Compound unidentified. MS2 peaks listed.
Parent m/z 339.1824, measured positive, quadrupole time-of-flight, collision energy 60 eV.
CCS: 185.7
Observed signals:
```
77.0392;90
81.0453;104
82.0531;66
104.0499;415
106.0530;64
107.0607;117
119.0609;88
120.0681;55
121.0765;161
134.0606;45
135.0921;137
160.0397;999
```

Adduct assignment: [M+H]+. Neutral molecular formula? C19H22N4O2. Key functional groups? amide; pyridine; piperidine; furan; imidazole. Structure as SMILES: CCn1ccnc1C1CCCCN1C(=O)c1cc2nc(C)ccc2o1.
